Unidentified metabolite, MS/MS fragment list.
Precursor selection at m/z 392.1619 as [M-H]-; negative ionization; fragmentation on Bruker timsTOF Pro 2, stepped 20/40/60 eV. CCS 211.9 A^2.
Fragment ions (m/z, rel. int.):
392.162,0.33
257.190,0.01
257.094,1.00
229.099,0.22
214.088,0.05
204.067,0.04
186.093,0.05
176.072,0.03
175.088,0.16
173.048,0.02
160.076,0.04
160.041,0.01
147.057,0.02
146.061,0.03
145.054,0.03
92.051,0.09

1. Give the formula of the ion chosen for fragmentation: C22H22N3O4-
2. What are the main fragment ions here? 257.094 C14H13N2O3-; 229.099 C13H13N2O2-; 175.088 C10H11N2O-
3. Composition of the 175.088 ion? C10H11N2O-
4. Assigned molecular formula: C22H23N3O4
5. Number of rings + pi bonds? 13
6. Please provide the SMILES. COc1cccc(N2CC(C(=O)Nc3ccc(C(=O)NC4CC4)cc3)CC2=O)c1
